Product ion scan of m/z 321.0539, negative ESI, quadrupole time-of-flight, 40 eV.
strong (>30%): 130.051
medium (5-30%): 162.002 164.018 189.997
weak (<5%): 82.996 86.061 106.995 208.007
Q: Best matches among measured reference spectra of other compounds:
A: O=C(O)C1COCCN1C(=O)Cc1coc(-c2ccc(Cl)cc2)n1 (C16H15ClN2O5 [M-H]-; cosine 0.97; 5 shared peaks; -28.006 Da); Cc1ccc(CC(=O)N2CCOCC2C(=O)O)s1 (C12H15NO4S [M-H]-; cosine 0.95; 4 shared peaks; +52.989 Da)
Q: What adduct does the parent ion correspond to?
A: [M-H]-
Q: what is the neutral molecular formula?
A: C14H14N2O5S
Q: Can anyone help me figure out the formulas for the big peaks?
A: 189.997 C9H4NO2S-; 164.018 C8H6NOS-; 162.002 C8H4NOS-; 130.051 C5H8NO3-
Q: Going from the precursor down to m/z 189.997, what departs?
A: C5H9NO3
Q: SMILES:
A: O=C(O)C1COCCN1C(=O)Cc1coc(-c2cccs2)n1
Q: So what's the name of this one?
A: 4-{2-[2-(thiophen-2-yl)-1,3-oxazol-4-yl]acetyl}morpholine-3-carboxylic acid
